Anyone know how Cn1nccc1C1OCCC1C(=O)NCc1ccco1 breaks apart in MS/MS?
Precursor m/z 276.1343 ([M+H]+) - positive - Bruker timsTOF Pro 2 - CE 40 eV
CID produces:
big peaks: [81.0342	153.1030]
mid-size peaks: [123.0925	151.0872	135.0924	122.0843	83.0612	95.0617	94.0657]
small peaks: [121.0764	107.0610	151.0511	133.0767	120.0687	108.0814	111.0559	106.0655	93.0578	96.0449	80.0500]
CCS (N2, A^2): 165.5
